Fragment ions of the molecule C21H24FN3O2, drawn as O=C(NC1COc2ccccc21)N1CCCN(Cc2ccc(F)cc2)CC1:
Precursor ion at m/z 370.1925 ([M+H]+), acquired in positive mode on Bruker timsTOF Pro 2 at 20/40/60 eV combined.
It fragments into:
209.1459 = 1000 (C12H18FN2+)
109.0457 = 446 (C7H6F+)
91.0550 = 82
119.0503 = 75
189.1400 = 35
99.0925 = 25 (C5H11N2+)
CCS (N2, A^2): 185.5
